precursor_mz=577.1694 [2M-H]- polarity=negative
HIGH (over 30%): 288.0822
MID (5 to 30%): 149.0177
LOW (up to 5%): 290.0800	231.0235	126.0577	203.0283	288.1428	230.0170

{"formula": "C14H15N3O2S", "smiles": "CCN1CC(C(=O)Nc2ccc3scnc3c2)CC1=O", "instrument": "Bruker timsTOF Pro 2", "collision_energy": "20/40/60 eV combined", "ccs": "237.9"}
